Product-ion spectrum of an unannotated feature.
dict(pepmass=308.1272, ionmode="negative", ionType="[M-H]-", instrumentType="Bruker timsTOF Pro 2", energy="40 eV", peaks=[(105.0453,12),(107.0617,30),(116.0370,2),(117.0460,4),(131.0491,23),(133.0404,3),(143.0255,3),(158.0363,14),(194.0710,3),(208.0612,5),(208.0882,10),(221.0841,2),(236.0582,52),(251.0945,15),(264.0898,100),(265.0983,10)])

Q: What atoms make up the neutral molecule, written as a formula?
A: C15H15N7O
Q: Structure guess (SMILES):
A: Cn1nnnc1-c1cccc(NC(=O)c2n[nH]c3c2CCC3)c1
